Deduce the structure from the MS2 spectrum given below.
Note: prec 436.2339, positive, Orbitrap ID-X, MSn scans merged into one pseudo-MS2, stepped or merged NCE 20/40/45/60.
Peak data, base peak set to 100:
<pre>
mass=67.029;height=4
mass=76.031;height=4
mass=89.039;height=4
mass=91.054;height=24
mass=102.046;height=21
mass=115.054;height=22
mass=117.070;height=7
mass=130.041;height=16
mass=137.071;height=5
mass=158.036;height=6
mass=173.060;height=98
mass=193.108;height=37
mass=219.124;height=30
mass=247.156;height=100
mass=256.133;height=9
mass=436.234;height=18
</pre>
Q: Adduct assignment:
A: [M+H]+
Q: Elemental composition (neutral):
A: C24H29N5O3
Q: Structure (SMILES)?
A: CCc1ccc2occ(C(=O)NC3CCCN(c4cc(N5CCOCC5)ncn4)C3)c2c1
